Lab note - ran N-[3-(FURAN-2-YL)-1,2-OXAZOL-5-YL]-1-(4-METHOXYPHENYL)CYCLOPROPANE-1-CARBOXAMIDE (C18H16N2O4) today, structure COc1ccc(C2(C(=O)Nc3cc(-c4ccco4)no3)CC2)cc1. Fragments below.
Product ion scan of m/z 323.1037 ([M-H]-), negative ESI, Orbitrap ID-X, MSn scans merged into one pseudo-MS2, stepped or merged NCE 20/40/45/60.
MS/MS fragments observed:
41.9981 6
72.9924 5
111.0246 3
117.0346 3
130.0299 2
132.0571 4
149.0344 3
156.0454 4
157.0529 18
159.0324 4
174.0556 11
185.0481 2
186.0559 14
187.0636 13
214.0502 3
215.0581 3
230.0816 8
323.1036 100
